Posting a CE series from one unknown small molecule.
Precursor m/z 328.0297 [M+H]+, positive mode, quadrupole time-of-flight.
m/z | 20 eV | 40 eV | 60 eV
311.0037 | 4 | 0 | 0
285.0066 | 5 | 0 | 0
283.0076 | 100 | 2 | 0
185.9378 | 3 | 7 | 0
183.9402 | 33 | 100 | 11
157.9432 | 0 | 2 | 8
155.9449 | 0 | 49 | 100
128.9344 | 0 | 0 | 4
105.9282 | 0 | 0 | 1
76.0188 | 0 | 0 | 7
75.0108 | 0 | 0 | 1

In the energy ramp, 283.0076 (C11H12BrN2O2+) starts as the base peak and 155.9449 (C5H3BrN+) ends as it.
Formula: C12H14BrN3O3
Smiles: COC1CC(C(N)=O)N(C(=O)c2cncc(Br)c2)C1
